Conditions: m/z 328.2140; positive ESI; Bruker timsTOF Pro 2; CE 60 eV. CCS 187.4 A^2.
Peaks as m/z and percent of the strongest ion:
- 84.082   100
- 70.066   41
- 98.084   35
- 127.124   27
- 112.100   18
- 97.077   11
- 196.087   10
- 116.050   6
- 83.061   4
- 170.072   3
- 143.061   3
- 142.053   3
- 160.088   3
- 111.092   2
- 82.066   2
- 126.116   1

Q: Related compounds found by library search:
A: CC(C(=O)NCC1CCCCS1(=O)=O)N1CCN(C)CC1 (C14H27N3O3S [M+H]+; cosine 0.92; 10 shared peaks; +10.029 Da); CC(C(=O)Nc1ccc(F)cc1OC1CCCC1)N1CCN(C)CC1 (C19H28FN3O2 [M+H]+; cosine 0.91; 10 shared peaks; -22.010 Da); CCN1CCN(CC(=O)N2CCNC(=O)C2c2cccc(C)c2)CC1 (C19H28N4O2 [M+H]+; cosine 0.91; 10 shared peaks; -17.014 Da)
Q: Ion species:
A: [M+H]+
Q: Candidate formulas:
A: C10H27ClFN9 (+1.6 ppm), C18H25N5O (+2.5 ppm), C15H31F2NO2S (+7.2 ppm), C12H30ClN5O3 (+9.2 ppm), C11H30N5O4P (+9.7 ppm); 17 CHNOPSFCl formulas within 10 ppm
Q: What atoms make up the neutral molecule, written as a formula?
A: C18H25N5O
Q: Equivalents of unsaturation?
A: 9
Q: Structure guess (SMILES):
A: CCN1CCN(CCC(=O)Nc2ccn(-c3ccccc3)n2)CC1
